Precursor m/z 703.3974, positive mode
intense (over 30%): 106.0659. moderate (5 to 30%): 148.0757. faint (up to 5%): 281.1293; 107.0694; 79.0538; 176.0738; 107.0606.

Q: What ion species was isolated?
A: [2M+H]+
Q: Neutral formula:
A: C21H25N3O2
Q: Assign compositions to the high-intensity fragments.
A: 281.1293 C17H17N2O2+; 148.0757 C9H10NO+; 106.0659 C7H8N+
Q: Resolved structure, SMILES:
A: O=C(Cc1ccccc1)NCC(=O)Nc1ccc(CN2CCCC2)cc1
Q: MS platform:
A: Bruker timsTOF Pro 2
Q: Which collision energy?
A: 60 eV
Q: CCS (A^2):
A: 267.2
